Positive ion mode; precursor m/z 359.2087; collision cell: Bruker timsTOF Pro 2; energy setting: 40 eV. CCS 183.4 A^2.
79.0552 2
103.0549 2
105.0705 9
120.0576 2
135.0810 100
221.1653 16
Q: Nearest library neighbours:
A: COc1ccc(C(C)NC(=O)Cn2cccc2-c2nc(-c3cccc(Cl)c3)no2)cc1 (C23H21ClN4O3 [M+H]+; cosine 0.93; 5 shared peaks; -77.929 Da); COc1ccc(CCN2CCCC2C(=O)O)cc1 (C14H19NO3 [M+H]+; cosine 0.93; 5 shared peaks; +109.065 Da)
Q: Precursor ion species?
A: [M+H]+
Q: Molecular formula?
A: C19H26N4O3
Q: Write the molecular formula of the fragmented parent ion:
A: C19H27N4O3+
Q: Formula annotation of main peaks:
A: 221.1653 C13H21N2O+, 135.0810 C9H11O+, 105.0705 C8H9+
Q: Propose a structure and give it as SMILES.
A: c1cc(CCN2CCN(C(=O)NCc3cc(C)on3)CC2)ccc1OC
